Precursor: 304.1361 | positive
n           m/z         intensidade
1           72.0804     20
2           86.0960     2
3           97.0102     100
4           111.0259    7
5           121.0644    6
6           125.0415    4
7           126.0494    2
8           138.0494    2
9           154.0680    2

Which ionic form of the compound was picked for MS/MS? [M+H]+
Neutral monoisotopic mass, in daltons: 303.1293
So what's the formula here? C17H21NO2S
Top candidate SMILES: O=C(C(C)Oc1ccccc1)N(CCC)Cc1ccsc1
MS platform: Orbitrap ID-X
Which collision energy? 30% (normalized)
